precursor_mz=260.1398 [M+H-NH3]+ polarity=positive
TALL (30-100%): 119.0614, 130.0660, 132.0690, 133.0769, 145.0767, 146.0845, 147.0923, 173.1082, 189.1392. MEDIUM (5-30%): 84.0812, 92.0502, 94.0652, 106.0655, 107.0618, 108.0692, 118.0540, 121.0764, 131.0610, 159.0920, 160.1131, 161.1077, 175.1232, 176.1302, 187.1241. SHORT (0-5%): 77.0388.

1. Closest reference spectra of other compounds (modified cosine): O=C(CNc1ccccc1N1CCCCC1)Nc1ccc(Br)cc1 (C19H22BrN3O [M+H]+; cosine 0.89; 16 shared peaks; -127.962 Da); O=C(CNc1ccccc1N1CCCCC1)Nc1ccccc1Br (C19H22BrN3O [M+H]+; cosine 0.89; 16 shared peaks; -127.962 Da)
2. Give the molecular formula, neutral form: C14H20N4O2
3. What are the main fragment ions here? 189.1392 C12H17N2+; 173.1082 C11H13N2+; 147.0923 C9H11N2+; 146.0845 C9H10N2+; 145.0767 C9H9N2+; 133.0769 C8H9N2+; 130.0660 C9H8N+; 119.0614 C7H7N2+
4. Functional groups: amide, imide, aniline nitrogen, urea, benzene ring, piperidine
5. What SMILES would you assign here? NC(=O)NC(=O)CNc1ccccc1N1CCCCC1
6. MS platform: Bruker timsTOF Pro 2
7. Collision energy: 40 eV
8. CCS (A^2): 155.2
